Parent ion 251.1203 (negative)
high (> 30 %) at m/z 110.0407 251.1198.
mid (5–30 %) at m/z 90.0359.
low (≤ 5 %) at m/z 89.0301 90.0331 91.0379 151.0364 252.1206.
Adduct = [M-H]-
Neutral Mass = 252.1274
Formula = C13H17FN2O2
Rdbe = 6
Groups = amide; secondary amine; benzene ring; aryl fluoride
Smiles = O=C(CNCC1CCCO1)Nc1ccc(F)cc1
Instrument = Bruker timsTOF Pro 2
Collision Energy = stepped 20/40/60 eV
Ccs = 160.8
